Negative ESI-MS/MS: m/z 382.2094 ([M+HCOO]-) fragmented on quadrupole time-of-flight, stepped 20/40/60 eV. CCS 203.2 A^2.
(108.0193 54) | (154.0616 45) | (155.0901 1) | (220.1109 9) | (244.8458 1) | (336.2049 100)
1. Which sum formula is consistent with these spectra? C16H27N5O3
2. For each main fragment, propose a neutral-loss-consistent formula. 336.2049 C16H26N5O3-, 154.0616 C6H8N3O2-, 108.0193 C4H2N3O-
3. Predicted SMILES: N1(C(=O)N(C)C(C)C)CCC(n2cnc(C(=O)OCC)c2N)CC1
4. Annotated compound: ethyl 5-amino-1-{1-[methyl(propan-2-yl)carbamoyl]piperidin-4-yl}-1H-imidazole-4-carboxylate
